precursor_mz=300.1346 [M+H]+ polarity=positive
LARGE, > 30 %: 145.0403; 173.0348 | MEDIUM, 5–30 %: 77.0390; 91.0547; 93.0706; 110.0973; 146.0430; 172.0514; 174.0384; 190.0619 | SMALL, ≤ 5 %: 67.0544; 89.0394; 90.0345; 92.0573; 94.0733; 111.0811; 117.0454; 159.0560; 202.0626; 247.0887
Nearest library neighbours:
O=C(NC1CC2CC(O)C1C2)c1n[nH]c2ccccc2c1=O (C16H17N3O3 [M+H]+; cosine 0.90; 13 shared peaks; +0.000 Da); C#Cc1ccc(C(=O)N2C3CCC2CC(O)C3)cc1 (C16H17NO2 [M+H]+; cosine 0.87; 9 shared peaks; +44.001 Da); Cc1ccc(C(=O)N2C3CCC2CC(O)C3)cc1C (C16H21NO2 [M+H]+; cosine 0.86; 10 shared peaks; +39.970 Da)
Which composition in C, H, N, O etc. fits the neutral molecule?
C16H17N3O3
Give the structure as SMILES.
O=C(NCC1CC2CCC1O2)c1n[nH]c2ccccc2c1=O
Instrument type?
Bruker timsTOF Pro 2
Collision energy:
40 eV
CCS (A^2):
168.6
